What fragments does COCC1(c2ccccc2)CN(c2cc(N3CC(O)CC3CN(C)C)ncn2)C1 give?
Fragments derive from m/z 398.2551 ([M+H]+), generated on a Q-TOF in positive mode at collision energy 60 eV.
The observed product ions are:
strong (>30%): 205.1096 [C10H13N4O+]
medium (5-30%): 147.0685 187.0989 [C10H11N4+]
weak (<5%): 135.0677 [C6H7N4+] 161.0842 207.1251 [C10H15N4O+] 353.1980 [C20H25N4O2+]
Ion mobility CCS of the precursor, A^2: 207.1
